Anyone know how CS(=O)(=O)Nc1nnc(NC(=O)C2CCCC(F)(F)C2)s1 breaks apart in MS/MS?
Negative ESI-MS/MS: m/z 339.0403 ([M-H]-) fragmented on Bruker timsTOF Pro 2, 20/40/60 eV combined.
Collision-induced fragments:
261.063;999 [C9H11F2N4OS-]
339.040;993 [C10H13F2N4O3S2-]
115.008;555 [C2H3N4S-]
192.986;226 [C3H5N4O2S2-]
167.063;180
187.069;168
118.992;82
275.078;51
114.000;49
72.986;45
241.056;35 [C9H10FN4OS-]
87.973;22
129.024;20 [C3H5N4S-]
